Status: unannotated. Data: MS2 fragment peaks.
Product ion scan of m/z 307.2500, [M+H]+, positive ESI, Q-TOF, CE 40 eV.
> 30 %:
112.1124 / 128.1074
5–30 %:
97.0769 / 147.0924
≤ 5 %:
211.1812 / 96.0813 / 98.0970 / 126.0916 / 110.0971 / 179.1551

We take [M+H]+, so the intact neutral weighs 307.2500 - 1.0073 = 306.2427 Da.
Tolerance 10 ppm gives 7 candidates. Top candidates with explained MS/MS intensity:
C14H31FN4O2 -1.2 ppm, 82%
C17H30N4O +2.5 ppm, 100%
C15H35N2O2P -2.9 ppm, 82%
C14H34N4OS -8.5 ppm, 82%
Of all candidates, C17H30N4O explains the product ions best (+2.5 ppm, RDBE 5).
Peak-by-peak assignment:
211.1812 C12H23N2O+, loss of C5H8N2
147.0924 C9H11N2+, loss of C8H20N2O
128.1074 C7H14NO+, loss of C10H17N3
112.1124 C7H14N+, loss of C10H17N3O
98.0970 C6H12N+, loss of C11H19N3O
97.0769 C5H9N2+, loss of C12H22N2O
96.0813 C6H10N+, loss of C11H21N3O
Substructure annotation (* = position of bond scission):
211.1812 *C1CC(OC)CN1CCN1CCCCC1
128.1074 *CCN1CC(OC)CC1*
112.1124 *CCN1CCCCC1
98.0970 *CN1CCCCC1
All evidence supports C17H30N4O with the connectivity C(CN1CCCCC1)N1CC(OC)CC1c1nc(C)c(C)[nH]1.
